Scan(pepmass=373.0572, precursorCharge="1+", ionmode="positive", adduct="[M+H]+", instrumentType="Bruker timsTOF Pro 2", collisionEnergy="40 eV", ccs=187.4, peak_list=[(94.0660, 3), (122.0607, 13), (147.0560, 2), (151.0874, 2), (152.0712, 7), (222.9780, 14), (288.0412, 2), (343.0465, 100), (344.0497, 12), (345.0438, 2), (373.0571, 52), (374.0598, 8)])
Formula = C16H12ClF3N2O3
Smiles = O=C(Nc1cnc2c(c1)COCC2)c1ccc(OC(F)(F)F)c(Cl)c1
